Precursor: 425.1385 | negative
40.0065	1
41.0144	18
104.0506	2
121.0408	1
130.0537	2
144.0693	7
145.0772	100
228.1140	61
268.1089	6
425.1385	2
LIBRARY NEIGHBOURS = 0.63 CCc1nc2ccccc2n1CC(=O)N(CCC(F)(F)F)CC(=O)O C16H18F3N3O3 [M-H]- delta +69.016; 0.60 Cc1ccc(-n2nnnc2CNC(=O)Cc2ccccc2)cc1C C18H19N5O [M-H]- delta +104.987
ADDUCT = [M-H]-
FORMULA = C22H23ClN4O3
SMILES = COc1ccc(NC(=O)Cn2c(Nc3cc(C)cc(C)c3)nc(C)cc2=O)cc1Cl
INSTRUMENT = Orbitrap ID-X, MSn scans merged into one pseudo-MS2
COLLISION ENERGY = merged NCE 20/30/40/60
